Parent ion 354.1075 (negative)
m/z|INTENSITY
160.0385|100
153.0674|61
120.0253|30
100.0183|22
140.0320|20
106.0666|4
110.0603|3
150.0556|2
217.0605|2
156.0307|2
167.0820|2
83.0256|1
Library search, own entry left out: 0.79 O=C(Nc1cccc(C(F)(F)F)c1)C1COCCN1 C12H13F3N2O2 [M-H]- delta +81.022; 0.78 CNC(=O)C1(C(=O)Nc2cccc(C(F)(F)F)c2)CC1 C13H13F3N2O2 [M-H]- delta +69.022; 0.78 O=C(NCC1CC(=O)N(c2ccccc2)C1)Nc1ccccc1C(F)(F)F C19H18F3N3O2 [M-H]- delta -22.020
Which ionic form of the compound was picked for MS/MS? [M-H]-
Formula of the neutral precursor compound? C16H16F3N3O3
Connectivity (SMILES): O=C(CN1C(=O)NC2(CCCC2)C1=O)Nc1ccccc1C(F)(F)F
Which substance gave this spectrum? 2-{2,4-dioxo-1,3-diazaspiro[4.4]nonan-3-yl}-N-[2-(trifluoromethyl)phenyl]acetamide
Instrument: Bruker timsTOF Pro 2
Collision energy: 60 eV
CCS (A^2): 177.5
